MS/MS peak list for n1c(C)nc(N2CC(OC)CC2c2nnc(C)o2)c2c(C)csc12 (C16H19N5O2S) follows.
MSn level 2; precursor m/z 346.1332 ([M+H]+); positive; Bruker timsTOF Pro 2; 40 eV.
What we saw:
Medium (5 to 30%): 193.067, 163.033 [C8H7N2S+]. Tall (over 30%): 262.101 [C13H16N3OS+], 236.086 [C11H14N3OS+], 230.076 [C12H12N3S+], 206.039, 204.060 [C10H10N3S+], 192.060 [C9H10N3S+].
Collision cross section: 179.7
